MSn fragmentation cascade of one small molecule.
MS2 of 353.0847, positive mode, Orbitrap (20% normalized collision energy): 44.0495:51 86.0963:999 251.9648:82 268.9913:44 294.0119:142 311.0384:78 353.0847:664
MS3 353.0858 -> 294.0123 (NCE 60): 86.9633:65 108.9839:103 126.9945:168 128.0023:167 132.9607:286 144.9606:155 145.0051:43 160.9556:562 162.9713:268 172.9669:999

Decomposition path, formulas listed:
C14H23Cl2N2O2S+ -(C3H9N)-> C11H14Cl2NO2S+
1. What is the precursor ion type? [M+H]+
2. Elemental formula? C14H22Cl2N2O2S
3. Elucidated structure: CC(C)NCCN(C(C)C)S(=O)(=O)c1ccc(Cl)cc1Cl
